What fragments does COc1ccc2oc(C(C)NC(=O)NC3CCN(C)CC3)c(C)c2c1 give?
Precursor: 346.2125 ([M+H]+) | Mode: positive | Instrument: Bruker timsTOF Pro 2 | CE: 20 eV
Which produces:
TALL [above 30% of base peak]:
115.123 [C6H15N2+]; 141.103 [C7H13N2O+]; 189.091 [C12H13O2+]; 346.213 [C19H28N3O3+]
MEDIUM [5-30%]:
98.097 [C6H12N+]
SHORT [below 5%]:
158.129 [C7H16N3O+]; 184.145 [C9H18N3O+]
Collision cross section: 186.4
